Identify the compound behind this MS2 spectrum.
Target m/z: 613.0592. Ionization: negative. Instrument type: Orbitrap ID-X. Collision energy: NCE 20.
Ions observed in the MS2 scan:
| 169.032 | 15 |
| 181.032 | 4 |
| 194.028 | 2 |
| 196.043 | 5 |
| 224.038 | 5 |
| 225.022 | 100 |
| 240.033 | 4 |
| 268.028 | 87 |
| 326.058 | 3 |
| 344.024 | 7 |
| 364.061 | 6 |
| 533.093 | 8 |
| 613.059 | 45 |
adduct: [M-H]-
formula: C29H24Cl2N2O7S
smiles: CS(=O)(=O)c1cccc(CC(NC(=O)c2c(Cl)cc3c(c2Cl)CCN(C(=O)c2ccc4ccoc4c2)C3)C(=O)O)c1
name: Lifitegrast
